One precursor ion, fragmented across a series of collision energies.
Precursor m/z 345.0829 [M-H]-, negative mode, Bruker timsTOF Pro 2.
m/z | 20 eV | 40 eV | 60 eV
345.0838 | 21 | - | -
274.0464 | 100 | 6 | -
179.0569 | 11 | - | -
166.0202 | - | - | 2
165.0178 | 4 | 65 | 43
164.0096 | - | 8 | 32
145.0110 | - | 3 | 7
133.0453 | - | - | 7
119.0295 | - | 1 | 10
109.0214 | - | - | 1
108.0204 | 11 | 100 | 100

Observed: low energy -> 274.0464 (C13H9FN3OS-) base peak; high energy -> 108.0204 (C4H2N3O-) base peak.
Which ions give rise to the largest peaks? 274.0464 C13H9FN3OS-, 179.0569 C7H7N4O2-, 165.0178 C9H6FS-, 164.0096 C9H5FS-, 108.0204 C4H2N3O-. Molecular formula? C16H15FN4O2S. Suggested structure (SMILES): Cc1c(C(=O)Nc2ccn(CCC(N)=O)n2)sc2cc(F)ccc12.
